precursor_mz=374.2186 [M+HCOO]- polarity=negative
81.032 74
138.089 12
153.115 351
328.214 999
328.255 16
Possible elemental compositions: C18H35NS2 (-2.1 ppm), C18H27N5O (-3.5 ppm), C15H30F3NO3 (+8.0 ppm); 14 CHNOPSFCl formulas within 10 ppm. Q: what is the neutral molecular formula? C18H27N5O. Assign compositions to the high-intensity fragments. 328.214 C18H26N5O-, 153.115 C7H13N4-. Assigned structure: Cc1cccc(C(C)(C)NC(=O)Nc2cnn(CCN(C)C)c2)c1. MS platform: Bruker timsTOF Pro 2. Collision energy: 20/40/60 eV combined. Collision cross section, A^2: 203.5.
